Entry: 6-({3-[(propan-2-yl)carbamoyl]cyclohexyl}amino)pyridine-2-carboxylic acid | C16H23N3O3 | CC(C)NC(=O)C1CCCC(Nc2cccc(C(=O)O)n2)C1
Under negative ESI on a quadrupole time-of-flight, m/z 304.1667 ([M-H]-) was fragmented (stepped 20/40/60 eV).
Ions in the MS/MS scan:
strong (>30%): 93.0460 [C5H5N2-] 260.1767 [C15H22N3O-]
medium (5-30%): 166.1239 [C10H16NO-] 304.1664 [C16H22N3O3-]
Collision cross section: 174.9
